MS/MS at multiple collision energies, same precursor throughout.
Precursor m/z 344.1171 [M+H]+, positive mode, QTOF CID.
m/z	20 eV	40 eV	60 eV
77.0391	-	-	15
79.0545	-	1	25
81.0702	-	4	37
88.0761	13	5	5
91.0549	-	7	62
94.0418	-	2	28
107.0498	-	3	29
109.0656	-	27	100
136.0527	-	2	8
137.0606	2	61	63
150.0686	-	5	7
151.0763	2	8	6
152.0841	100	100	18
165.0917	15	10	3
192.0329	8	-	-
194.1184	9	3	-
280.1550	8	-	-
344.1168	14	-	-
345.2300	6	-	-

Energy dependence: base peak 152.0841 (C9H12O2+) at low CE -> 109.0656 (C7H9O+) at high CE.
{"fragments": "152.0841 C9H12O2+, 137.0606 C8H9O2+, 109.0656 C7H9O+, 107.0498 C7H7O+, 94.0418 C6H6O+, 91.0549 C7H7+, 88.0761 C4H10NO+, 77.0391 C6H5+", "formula": "C15H21NO6S", "smiles": "COc1cc(C)c(S(=O)(=O)CC(=O)N2CCOCC2)cc1OC"}
